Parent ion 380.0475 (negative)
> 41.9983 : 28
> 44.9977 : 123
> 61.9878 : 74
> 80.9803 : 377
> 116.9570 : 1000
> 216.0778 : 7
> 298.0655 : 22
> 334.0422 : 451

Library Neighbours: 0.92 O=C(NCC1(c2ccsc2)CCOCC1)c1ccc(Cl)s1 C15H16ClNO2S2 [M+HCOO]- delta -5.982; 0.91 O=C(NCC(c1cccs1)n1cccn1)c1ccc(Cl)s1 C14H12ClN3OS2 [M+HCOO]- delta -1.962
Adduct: [M+HCOO]-
Formula: C15H14ClN3O2S
Diagnostic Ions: 41.9983 = cyanate
Rdbe: 10
Smiles: Cn1cc(-c2ccco2)nc1CCNC(=O)c1ccc(Cl)s1
Instrument: Orbitrap ID-X, MSn scans merged into one pseudo-MS2
Collision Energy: stepped or merged NCE 15/20/40/60
